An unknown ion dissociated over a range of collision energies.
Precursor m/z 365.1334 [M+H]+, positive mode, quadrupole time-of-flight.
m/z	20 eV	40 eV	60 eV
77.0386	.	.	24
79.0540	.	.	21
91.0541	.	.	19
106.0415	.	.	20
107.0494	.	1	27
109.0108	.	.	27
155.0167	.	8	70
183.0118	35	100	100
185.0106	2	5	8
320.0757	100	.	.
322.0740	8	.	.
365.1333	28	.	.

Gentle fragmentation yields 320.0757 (C16H15FNO3S+) as the main ion, while stronger fragmentation makes 183.0118 (C8H7O3S+) the main ion.
{"fragments": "320.0757 C16H15FNO3S+; 183.0118 C8H7O3S+; 155.0167 C7H7O2S+; 109.0108 C6H5S+; 107.0494 C7H7O+; 106.0415 C7H6O+; 91.0541 C7H7+; 79.0540 C6H7+", "formula": "C18H21FN2O3S", "smiles": "CN(C)C(CNC(=O)c1cccc(S(C)(=O)=O)c1)c1cccc(F)c1"}
